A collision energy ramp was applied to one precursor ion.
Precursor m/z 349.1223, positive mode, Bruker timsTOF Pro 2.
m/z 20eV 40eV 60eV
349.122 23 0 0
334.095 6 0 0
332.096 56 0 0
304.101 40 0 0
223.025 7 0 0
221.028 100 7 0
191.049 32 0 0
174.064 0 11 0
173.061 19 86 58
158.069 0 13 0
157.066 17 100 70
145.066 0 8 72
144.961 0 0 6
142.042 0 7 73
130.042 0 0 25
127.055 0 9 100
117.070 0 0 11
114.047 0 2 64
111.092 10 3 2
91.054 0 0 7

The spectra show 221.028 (C11H9O3S+) as the strongest signal at low energy, with 127.055 (C10H7+) taking its place at high energy.
adduct	[M+H]+
formula	C17H20N2O4S
smiles	COc1ccc(S(=O)(=O)N2CCC(C(N)=O)CC2)c2ccccc12
